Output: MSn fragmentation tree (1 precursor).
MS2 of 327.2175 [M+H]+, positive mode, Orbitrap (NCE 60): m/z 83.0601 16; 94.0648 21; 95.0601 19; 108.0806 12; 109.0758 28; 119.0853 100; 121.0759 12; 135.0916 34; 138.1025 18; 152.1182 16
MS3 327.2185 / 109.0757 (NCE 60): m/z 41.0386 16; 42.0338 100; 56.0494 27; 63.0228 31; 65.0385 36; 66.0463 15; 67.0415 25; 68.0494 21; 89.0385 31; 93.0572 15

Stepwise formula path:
C19H27N4O+, minus C13H18N2O gives C6H9N2+
{"formula": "C19H26N4O", "smiles": "CCc1cccc(CC(=O)NCC2CNCC2c2cncn2C)c1"}
